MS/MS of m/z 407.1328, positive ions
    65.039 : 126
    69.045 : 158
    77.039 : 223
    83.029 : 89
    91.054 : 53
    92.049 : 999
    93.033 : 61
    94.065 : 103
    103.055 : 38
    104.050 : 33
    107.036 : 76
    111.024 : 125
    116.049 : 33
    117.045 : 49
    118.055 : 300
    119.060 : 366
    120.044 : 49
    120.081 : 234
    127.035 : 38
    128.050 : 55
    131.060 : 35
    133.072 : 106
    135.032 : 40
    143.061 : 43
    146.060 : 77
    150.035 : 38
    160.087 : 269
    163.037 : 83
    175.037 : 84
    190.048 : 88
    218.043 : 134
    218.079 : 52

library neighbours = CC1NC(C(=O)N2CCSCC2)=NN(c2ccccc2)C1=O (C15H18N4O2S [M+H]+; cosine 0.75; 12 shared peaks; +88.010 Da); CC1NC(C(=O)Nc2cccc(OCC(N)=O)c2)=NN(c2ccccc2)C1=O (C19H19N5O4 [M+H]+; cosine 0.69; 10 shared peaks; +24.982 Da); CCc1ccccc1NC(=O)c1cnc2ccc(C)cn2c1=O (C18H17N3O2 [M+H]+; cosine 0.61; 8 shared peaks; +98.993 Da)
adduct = [M+H]+
formula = C19H17F3N4O3
precursor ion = C19H18F3N4O3+
diagnostic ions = 77.039 = phenyl
name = 5-methyl-6-oxo-1-phenyl-N-[3-(2,2,2-trifluoroethoxy)phenyl]-1,4,5,6-tetrahydro-1,2,4-triazine-3-carboxamide
smiles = c1cc(NC(=O)C2=NN(c3ccccc3)C(=O)C(C)N2)cc(OCC(F)(F)F)c1
instrument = Bruker timsTOF Pro 2
collision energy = 60 eV
ccs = 202.5
